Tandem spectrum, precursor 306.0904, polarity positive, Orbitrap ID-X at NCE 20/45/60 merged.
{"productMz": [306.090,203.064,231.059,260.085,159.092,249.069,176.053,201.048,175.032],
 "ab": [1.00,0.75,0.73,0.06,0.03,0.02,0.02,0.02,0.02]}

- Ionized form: [M+H]+
- Composition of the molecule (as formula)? C14H15N3O3S
- Fragmentation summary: 260.085 C13H14N3OS+; 231.059 C12H11N2OS+; 203.064 C11H11N2S+
- In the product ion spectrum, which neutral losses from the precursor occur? CH2O2 (formic acid (or H2O + CO)) to 260.085, C2H5NO2 (glycine) to 231.059
- Putative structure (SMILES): C(NC(=O)c1sc2nc3c(cc2c1N)CCCC3)C(=O)O
